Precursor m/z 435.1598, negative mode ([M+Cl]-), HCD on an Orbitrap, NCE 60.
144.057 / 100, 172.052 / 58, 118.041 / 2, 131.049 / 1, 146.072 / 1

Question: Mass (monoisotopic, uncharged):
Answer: 400.1899
Question: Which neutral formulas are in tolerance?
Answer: C24H24N4O2 (+1.2 ppm), C18H30Cl2N6 (-1.3 ppm), C21H25FN4O3 (-1.7 ppm), C20H33Cl2F3 (-1.9 ppm), C21H28ClF3N2 (+2.7 ppm); 48 CHNOPSFCl formulas within 5 ppm
Question: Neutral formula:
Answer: C24H24N4O2
Question: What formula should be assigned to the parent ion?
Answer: C24H24ClN4O2-
Question: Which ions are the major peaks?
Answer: 172.052 C9H6N3O-, 144.057 C8H6N3-
Question: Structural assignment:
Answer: O=C(CCc1nc2ncccc2[nH]1)N(Cc1ccccc1)CC(O)c1ccccc1
